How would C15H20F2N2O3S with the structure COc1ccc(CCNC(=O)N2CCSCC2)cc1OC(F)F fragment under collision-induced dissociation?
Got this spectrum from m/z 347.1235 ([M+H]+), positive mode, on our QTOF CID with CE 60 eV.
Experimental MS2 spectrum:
104.053 (100) 76.022 (93) 106.012 (25) 91.055 (17) 119.050 (10) 151.076 (8) 77.039 (8) 134.043 (7) 74.007 (7) 102.037 (6) 130.032 (6) 137.060 (6).
